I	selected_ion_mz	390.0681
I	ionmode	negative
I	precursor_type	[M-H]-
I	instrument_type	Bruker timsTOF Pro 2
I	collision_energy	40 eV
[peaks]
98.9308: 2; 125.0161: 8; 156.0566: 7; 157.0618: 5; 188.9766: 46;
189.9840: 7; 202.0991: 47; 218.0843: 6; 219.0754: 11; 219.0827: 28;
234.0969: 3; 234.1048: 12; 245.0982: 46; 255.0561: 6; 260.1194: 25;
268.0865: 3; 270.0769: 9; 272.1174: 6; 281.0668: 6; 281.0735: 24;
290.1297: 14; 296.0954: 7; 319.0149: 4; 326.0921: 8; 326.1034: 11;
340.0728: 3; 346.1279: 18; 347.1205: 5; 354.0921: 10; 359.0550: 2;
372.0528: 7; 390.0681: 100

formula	C18H18ClN3O3S
neutral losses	ClH (hydrogen chloride) to 354.0921
rdbe	11
smiles	Cc1cccc(S(=O)(=O)Nc2ccc3[nH]c(C4CCCO4)nc3c2)c1Cl
